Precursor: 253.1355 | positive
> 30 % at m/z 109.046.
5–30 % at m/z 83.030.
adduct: [M+H]+
formula: C13H17FN2O2
precursor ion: C13H18FN2O2+
diagnostic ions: 109.046 = fluorobenzyl
groups: urea, benzene ring, aryl fluoride
smiles: NC(=O)N(Cc1cccc(F)c1)CC1CCCO1
instrument: Bruker timsTOF Pro 2
collision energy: 40 eV
ccs: 155.7
